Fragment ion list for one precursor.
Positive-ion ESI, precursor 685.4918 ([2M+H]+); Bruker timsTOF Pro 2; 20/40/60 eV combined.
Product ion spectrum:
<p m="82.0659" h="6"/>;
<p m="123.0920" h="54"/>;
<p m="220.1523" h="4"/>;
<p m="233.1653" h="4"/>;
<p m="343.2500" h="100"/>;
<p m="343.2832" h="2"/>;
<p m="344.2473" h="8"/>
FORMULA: C20H30N4O
SMILES: CCc1nn(C)cc1CNCC1OCCN(CC)C1c1ccccc1
